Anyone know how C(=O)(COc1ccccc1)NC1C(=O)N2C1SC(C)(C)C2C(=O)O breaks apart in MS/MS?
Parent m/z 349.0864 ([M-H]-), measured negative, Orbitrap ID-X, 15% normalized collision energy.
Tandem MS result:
(208.0427) 100, (114.0012) 29 C4H4NOS-, (93.0339) 26 C6H5O-, (211.0537) 13 C9H11N2O2S-, (305.0956) 6 C15H17N2O3S-
